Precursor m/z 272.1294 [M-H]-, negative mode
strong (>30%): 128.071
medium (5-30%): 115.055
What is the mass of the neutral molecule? 273.1365. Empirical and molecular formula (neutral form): C16H19NO3. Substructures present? carboxylic acid; amide; benzene ring. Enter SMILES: O=C(NC1(C(=O)O)CCCC1)C1CCc2ccccc21. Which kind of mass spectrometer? Bruker timsTOF Pro 2. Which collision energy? 60 eV. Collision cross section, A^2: 180.9.
